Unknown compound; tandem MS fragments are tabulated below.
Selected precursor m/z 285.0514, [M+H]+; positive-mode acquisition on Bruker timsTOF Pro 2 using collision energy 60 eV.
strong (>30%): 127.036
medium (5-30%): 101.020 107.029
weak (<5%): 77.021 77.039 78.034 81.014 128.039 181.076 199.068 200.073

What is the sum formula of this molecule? C12H10F2N2O2S
Which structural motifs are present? aniline nitrogen; sulfonamide; benzene ring; pyridine; aryl fluoride
Which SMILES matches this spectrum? c1cccc(NS(=O)(=O)Cc2ccc(F)cc2F)n1
Known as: 1-(2,4-difluorophenyl)-N-(pyridin-2-yl)methanesulfonamide
